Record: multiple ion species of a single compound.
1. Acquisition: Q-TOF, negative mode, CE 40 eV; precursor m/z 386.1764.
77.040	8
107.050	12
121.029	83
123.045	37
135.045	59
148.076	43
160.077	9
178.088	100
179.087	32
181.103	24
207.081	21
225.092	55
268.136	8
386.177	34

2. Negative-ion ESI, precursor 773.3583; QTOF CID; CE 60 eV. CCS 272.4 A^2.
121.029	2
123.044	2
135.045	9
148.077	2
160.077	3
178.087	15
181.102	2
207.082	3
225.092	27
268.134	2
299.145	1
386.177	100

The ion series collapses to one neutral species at 387.1837 from 386.1764 as [M-H]-, 387.1828 from 773.3583 as [2M-H]-.
{"formula": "C25H25NO3", "fragments": "from the [M-H]- precursor, 178.088 C10H12NO2-; 148.076 C9H10NO-; 135.045 C8H7O2-; 123.045 C7H7O2-; 121.029 C7H5O2-", "smiles": "O=C(CC(c1ccccc1)c1ccccc1)N1CCOC(c2cccc(O)c2)C1"}
